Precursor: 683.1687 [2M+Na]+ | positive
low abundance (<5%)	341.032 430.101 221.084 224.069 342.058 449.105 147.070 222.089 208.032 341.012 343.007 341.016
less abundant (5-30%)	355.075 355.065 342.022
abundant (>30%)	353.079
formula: C16H15ClN4O2
smiles: COc1ccc(Cl)cc1C(=O)NC(C)c1nnc2ccccn12
instrument: Bruker timsTOF Pro 2
collision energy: 40 eV
ccs: 240.6
